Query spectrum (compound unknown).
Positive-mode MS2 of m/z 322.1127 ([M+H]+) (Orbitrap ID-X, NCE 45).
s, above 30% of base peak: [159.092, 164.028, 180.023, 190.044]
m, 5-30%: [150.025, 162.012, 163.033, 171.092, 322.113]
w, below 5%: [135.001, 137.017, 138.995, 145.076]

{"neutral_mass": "321.1048", "precursor_ion": "C17H16N5S+", "fragments": "190.044 C9H8N3S+; 171.092 C11H11N2+; 164.028 C7H6N3S+; 163.033 C8H7N2S+; 162.012 C7H4N3S+; 159.092 C10H11N2+; 145.076 C9H9N2+; 137.017 C6H5N2S+", "formula": "C17H15N5S", "rdbe": "13", "groups": "aniline nitrogen; benzene ring; pyridine; imidazole; thiazole", "smiles": "Cc1nc2ccccc2n1C1CN(c2nc3cnccc3s2)C1"}
